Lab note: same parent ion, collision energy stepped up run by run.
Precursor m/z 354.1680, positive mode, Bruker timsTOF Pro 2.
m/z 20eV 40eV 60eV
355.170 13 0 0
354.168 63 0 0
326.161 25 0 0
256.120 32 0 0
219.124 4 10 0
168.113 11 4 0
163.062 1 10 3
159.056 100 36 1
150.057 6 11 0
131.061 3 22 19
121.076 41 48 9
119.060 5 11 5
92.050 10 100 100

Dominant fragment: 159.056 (C9H7N2O+) at low energy, 92.050 (C6H6N+) at high energy.
- Give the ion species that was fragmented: [M+H]+
- Interpreted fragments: 168.113 C8H14N3O+, 159.056 C9H7N2O+, 131.061 C8H7N2+, 121.076 C7H9N2+, 119.060 C7H7N2+, 92.050 C6H6N+
- What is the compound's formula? C17H19N7O2
- Output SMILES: O=C(Nc1cnn(CC2CCCO2)c1)c1cn(Cc2ccccn2)nn1
